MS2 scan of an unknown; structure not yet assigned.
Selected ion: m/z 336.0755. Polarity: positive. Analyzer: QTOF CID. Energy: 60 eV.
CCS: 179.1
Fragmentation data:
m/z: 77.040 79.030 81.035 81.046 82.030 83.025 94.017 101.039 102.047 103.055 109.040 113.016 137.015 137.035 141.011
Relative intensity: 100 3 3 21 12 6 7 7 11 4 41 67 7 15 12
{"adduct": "[M+H]+", "formula": "C15H14ClN3O4", "groups": "carboxylic acid; amide; methoxy; benzene ring; aryl chloride", "smiles": "COc1ccc(C(=O)NC(CC(=O)O)c2cccc(Cl)c2)nn1"}
